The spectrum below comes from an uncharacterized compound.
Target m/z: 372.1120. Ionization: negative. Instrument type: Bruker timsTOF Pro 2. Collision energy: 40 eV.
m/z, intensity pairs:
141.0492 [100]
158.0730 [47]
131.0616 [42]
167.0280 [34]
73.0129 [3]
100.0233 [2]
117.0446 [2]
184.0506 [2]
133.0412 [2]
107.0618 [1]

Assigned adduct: [M+HCOO]-. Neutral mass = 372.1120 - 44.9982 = 327.1138 Da.
Within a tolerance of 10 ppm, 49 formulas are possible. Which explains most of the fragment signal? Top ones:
C11H17F4N5S -0.9 ppm, 100%
C13H15F2N5O3 -1.5 ppm, 99%
C16H17N5OS -4.8 ppm, 100%
C11H17N7O3S +7.5 ppm, 100%
C13H18FN5O2S -8.3 ppm, 100%
Explained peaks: C16H17N5OS ties C11H17F4N5S. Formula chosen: C16H17N5OS (-4.8 ppm, RDBE 11).
Fragment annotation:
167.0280 C7H7N2OS-, loss of C10H11N3O2
158.0730 C9H8N3-, loss of C8H10N2O3S
141.0492 C6H9N2S-, loss of C11H9N3O3
Cleavage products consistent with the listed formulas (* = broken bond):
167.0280 *C(=O)NC(C)c1csc(C)n1
158.0730 *Nc1cnn(-c2ccccc2)c1
141.0492 *NC(C)c1csc(C)n1
Hence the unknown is O=C(Nc1cnn(-c2ccccc2)c1)NC(C)c1csc(C)n1, corresponding to C16H17N5OS.
